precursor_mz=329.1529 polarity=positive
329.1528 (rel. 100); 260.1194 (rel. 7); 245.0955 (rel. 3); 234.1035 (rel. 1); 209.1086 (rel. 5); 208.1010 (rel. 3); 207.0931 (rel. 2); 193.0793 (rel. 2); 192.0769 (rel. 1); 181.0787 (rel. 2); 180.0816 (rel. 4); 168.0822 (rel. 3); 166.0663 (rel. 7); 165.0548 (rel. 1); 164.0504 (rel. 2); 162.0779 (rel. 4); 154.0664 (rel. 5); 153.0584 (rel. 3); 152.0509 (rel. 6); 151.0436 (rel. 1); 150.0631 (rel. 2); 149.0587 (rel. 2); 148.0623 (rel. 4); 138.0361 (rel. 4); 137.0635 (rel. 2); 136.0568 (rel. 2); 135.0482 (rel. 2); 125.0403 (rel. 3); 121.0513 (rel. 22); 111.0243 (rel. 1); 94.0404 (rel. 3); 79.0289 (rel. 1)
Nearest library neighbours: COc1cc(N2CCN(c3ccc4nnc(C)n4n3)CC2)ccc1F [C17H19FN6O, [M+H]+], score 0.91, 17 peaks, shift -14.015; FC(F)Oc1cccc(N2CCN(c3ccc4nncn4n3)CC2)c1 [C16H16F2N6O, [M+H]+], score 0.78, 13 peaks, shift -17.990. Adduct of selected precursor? [M+H]+. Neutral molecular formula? C16H17FN6O. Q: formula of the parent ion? C16H18FN6O+. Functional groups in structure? methoxy, aniline nitrogen, benzene ring, piperazine, aryl fluoride. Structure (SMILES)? COc1cc(N2CCN(c3ccc4nncn4n3)CC2)ccc1F. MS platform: Bruker timsTOF Pro 2. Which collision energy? 20/40/60 eV combined. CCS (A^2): 183.3.
